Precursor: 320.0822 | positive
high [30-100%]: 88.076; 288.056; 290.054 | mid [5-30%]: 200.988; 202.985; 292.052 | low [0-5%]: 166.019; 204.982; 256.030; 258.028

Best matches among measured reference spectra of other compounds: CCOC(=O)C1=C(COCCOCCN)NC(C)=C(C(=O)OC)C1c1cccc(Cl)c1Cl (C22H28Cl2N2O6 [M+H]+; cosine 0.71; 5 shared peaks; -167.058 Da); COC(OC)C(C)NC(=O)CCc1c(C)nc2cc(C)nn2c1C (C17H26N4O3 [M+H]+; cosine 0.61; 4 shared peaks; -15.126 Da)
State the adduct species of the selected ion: [M+H]+
Formulas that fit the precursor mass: C8H16F3N5OS2 (+0.3 ppm), C14H19Cl2NO3 (+2.3 ppm), C7H16Cl2FN7O2 (+7.1 ppm), C8H17ClF2N5O2P (-8.5 ppm); 67 CHNOPSFCl formulas within 10 ppm
Suggest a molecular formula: C14H19Cl2NO3
Assigned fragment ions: 288.056 C13H16Cl2NO2+; 256.030 C12H12Cl2NO+; 200.988 C9H7Cl2O+; 88.076 C4H10NO+
Candidate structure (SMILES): COC(CN(C)C1c2cc(Cl)cc(Cl)c2CC1O)OC
Identified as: 4,6-dichloro-1-[(2,2-dimethoxyethyl)(methyl)amino]-2,3-dihydro-1H-inden-2-ol
Instrument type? Bruker timsTOF Pro 2
Collision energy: 20 eV
Collision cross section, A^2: 168.4
